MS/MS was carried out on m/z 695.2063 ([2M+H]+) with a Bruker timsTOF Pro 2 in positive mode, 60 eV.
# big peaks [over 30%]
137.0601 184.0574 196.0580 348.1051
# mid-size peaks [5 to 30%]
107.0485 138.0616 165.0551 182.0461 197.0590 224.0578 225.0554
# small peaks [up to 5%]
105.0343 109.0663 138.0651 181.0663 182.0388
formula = C15H16F3NO5
groups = carboxylic acid, amide, methoxy, benzene ring, pyrrolidine, trifluoromethyl
name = 1-[2-(3-methoxyphenoxy)acetyl]-3-(trifluoromethyl)pyrrolidine-3-carboxylic acid
smiles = COc1cccc(OCC(=O)N2CCC(C(=O)O)(C(F)(F)F)C2)c1
